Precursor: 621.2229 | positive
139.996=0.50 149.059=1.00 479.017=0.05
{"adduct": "[2M+H]+", "formula": "C16H14N4O3", "fragments": "149.059 C9H9O2+", "rdbe": "12", "smiles": "CCOc1ccc(C(=O)Oc2ccc(-n3cnnn3)cc2)cc1", "instrument": "Bruker timsTOF Pro 2", "collision_energy": "60 eV", "ccs": "253.2"}
